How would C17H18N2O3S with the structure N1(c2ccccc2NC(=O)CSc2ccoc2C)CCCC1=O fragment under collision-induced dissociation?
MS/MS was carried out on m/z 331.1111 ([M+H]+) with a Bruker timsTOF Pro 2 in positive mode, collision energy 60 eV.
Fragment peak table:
**Large (> 30 %)** 159.092 [C10H11N2+]
**Medium (5–30 %)** 177.103 [C10H13N2O+]; 158.085 [C10H10N2+]; 142.066 [C10H8N+]; 132.078; 131.061 [C8H7N2+]; 121.077 [C7H9N2+]; 119.061 [C7H7N2+]; 109.077; 92.050 [C6H6N+]; 83.049 [C5H7O+]
**Small (≤ 5 %)** 130.066 [C9H8N+]; 115.055 [C9H7+]; 108.068 [C6H8N2+]; 107.061 [C6H7N2+]; 94.065 [C6H8N+]
